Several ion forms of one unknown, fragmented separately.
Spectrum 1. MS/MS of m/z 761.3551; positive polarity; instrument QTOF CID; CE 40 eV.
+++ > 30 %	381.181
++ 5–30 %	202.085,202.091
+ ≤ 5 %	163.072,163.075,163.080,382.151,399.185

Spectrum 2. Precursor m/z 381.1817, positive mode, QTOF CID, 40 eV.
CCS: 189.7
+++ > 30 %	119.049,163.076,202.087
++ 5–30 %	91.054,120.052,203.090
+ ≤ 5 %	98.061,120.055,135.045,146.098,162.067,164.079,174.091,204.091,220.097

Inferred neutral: 380.1739 from 761.3551 as [2M+H]+, 380.1744 from 381.1817 as [M+H]+
Question: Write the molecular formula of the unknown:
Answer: C22H24N2O4
Question: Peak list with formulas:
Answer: from the [2M+H]+ precursor, 381.181 C22H25N2O4+, 202.085 C12H12NO2+
Question: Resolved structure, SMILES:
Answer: O=C(NCCc1ccc2c(c1)OCCO2)c1cccc(CN2CCCC2=O)c1
